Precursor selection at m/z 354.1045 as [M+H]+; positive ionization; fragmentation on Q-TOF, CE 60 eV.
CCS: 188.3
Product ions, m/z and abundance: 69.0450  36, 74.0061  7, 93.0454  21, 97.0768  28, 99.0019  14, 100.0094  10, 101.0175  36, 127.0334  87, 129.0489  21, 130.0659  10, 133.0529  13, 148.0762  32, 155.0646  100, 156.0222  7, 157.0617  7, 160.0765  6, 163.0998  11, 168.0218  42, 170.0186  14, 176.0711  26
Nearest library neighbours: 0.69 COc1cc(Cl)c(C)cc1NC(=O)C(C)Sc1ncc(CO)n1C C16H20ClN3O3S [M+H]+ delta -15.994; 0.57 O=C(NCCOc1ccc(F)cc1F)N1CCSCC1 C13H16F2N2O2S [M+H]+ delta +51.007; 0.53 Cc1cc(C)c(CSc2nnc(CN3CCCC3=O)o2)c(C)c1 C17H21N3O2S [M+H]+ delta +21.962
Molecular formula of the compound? C16H20ClN3O2S
Hydrogen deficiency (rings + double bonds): 8
SMILES: CCn1ccnc1SC(C)C(=O)Nc1cc(C)c(Cl)cc1OC
